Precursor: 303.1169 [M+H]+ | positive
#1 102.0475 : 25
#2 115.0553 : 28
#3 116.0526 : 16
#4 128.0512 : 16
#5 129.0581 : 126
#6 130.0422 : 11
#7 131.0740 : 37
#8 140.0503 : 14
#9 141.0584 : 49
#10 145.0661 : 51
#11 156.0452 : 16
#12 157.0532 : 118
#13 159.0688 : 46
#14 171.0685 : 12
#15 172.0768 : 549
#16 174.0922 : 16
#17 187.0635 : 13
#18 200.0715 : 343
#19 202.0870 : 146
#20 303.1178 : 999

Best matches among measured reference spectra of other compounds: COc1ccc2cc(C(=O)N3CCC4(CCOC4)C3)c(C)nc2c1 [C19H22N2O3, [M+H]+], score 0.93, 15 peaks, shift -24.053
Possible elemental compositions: C14H12F2N6 (+1.6 ppm), C16H18N2O2S (+2.4 ppm), C18H16F2O2 (-7.3 ppm); 48 CHNOPSFCl formulas within 10 ppm
Neutral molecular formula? C16H18N2O2S
What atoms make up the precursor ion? C16H19N2O2S+
Determine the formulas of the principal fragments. 202.0870 C12H12NO2+, 200.0715 C12H10NO2+, 172.0768 C11H10NO+
Putative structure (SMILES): COc1ccc2cc(C(=O)N3CCSCC3)c(C)nc2c1
Which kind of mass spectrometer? Bruker timsTOF Pro 2
Which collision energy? 20/40/60 eV combined
CCS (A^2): 173.1
